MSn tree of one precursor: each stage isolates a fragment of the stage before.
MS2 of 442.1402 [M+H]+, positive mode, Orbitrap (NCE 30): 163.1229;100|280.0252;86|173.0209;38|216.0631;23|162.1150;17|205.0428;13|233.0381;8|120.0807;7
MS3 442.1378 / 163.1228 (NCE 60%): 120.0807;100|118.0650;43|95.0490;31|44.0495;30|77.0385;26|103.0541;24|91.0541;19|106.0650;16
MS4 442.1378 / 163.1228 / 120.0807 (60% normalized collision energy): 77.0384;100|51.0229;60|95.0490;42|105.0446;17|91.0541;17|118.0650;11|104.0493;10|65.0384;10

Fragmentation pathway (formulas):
C20H23F3N3O3S+, minus C10H8F3NO3S gives C10H15N2+, minus C2H5N gives C8H10N+
Formula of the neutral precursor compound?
C20H22F3N3O3S
Q: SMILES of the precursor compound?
C1CN(S(=O)(=O)CCNC(=O)c2ccccc2C(F)(F)F)CCN1c1ccccc1
